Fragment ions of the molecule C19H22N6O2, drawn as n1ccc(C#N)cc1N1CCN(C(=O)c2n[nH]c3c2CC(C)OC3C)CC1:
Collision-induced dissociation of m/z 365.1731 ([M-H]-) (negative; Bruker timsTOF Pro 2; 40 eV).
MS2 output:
30-100%:
118.0404, 176.0829, 220.1090
5-30%:
91.0291, 107.0607, 119.0245, 133.0766, 144.0563, 151.0871, 187.0988, 253.1088
0-5%:
80.0498, 106.0656, 117.0449, 156.0568, 187.0633
Collision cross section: 199.3
